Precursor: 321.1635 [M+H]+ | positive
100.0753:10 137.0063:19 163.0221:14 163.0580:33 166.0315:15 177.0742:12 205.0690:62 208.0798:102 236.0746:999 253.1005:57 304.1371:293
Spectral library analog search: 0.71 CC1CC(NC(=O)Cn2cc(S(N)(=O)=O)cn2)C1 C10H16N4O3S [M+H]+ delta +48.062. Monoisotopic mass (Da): 320.1558. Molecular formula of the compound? C17H24N2O2S. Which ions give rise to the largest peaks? 304.1371 C17H22NO2S+, 236.0746 C12H14NO2S+, 208.0798 C11H14NOS+. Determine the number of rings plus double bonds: 7. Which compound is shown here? 2,2-dimethyl-3-({2-[(3-methylbut-2-en-1-yl)sulfanyl]phenyl}formamido)propanamide. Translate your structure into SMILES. CC(C)=CCSc1ccccc1C(=O)NCC(C)(C)C(N)=O. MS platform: Bruker timsTOF Pro 2. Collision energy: 20 eV. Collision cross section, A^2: 175.1.
